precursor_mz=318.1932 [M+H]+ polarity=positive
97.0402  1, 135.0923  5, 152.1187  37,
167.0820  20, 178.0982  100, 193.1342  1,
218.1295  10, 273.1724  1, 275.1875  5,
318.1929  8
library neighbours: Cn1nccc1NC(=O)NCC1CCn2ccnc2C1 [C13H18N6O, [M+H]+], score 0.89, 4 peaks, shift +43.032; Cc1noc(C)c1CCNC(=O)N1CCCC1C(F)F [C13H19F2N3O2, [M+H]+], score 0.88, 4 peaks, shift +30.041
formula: C16H23N5O2
fragments: 178.0982 C9H12N3O+, 167.0820 C8H11N2O2+, 152.1187 C8H14N3+
smiles: Cc1cnn(C2CCN(C(=O)Nc3c(C)noc3C(C)C)C2)c1
instrument: Bruker timsTOF Pro 2
collision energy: 20 eV
ccs: 179.0
